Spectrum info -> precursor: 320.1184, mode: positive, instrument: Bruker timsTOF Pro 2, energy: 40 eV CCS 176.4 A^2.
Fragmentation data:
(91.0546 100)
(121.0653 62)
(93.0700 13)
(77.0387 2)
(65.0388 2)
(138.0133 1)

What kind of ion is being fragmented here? [M+H]+
Which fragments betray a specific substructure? 91.0546 = benzyl/tropylium; 77.0387 = phenyl
Formula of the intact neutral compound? C14H17N5O2S
SMILES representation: COc1ccccc1CNC(=O)CSc1nnnn1C1CC1
Chemical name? 2-[(1-cyclopropyl-1H-1,2,3,4-tetrazol-5-yl)sulfanyl]-N-[(2-methoxyphenyl)methyl]acetamide
